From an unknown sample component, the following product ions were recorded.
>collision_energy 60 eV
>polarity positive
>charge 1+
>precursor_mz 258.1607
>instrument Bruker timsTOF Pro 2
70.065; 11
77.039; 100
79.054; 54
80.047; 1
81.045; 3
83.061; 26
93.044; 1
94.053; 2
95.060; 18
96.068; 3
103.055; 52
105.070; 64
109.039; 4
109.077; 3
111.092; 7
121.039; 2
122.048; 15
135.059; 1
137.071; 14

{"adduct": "[M+H]+", "neutral_mass": "257.1528", "precursor_ion": "C15H20N3O+", "fragments": "105.070 C8H9+, 103.055 C8H7+, 83.061 C4H7N2+, 79.054 C6H7+, 77.039 C6H5+", "diagnostic_ions": "77.039 = phenyl", "formula": "C15H19N3O", "smiles": "CCc1c(C(=O)NC(C)c2ccccc2)cnn1C"}
